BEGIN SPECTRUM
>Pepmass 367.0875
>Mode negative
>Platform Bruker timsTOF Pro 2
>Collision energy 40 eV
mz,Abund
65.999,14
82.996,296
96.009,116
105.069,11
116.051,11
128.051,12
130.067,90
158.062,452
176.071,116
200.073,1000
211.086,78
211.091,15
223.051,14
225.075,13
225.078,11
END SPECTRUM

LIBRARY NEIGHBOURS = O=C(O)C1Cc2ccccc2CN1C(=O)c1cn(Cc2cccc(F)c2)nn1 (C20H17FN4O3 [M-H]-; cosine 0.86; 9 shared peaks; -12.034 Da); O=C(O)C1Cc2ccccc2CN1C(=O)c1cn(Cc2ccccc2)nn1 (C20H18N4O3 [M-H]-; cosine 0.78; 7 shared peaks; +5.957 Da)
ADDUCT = [M-H]-
NEUTRAL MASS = 368.0943
CANDIDATE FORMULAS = C18H16N4O3S (+1.3 ppm), C8H20ClF2N6O4P (+2.0 ppm), C25H17ClO (-5.5 ppm), C19H17N2O4P (+5.9 ppm); 141 CHNOPSFCl formulas within 10 ppm
FORMULA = C18H16N4O3S
FRAGMENTS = 158.062 C10H8NO-, 96.009 C4H2NO2-, 82.996 C4H3S-
SMILES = O=C(O)C1Cc2ccccc2CN1C(=O)c1cn(Cc2cccs2)nn1
